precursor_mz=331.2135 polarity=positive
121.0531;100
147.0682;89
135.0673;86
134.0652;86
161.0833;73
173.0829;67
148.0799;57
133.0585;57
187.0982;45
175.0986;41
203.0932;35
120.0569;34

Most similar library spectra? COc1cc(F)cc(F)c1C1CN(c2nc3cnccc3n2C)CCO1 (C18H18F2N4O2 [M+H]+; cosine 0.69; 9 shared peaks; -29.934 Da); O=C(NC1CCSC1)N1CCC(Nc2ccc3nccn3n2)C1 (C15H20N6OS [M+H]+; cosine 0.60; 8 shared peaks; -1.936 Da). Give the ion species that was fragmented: [M+H]+. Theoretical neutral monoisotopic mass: 330.2056. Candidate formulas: C13H29F3N4S (-0.8 ppm), C18H26N4O2 (+2.0 ppm), C16H25F3N4 (+9.4 ppm); 19 CHNOPSFCl formulas within 10 ppm. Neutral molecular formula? C18H26N4O2. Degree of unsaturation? 8. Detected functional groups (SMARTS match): morpholine. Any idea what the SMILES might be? C1N(c2nccnc2N2CCOC3(CCC3)C2)CCOC12CCC2. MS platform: Bruker timsTOF Pro 2. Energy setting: 60 eV. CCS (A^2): 178.6.
